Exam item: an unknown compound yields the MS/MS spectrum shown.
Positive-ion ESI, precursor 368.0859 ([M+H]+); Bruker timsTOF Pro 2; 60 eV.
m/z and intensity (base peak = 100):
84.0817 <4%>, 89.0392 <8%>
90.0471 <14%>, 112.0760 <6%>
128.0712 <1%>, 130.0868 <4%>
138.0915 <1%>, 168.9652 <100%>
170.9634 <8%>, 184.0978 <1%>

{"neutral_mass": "367.0783", "fragments": "168.9652 C7H6Br+, 90.0471 C7H6+, 89.0392 C7H5+", "formula": "C17H22BrNO3", "smiles": "CCC(Cc1ccccc1Br)C(=O)N1CCC(C(=O)O)CC1", "name": "1-{2-[(2-bromophenyl)methyl]butanoyl}piperidine-4-carboxylic acid"}
